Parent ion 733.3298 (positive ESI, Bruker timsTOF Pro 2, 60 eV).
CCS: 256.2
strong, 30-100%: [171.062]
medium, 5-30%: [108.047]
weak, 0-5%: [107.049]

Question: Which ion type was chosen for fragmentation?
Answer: [2M+H]+
Question: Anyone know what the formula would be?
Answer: C16H20F2N6O2
Question: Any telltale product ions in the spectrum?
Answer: 107.049 = hydroxybenzyl
Question: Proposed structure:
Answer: O=C(Cn1cnnn1)N1CCN(Cc2ccc(OCC(F)F)cc2)CC1
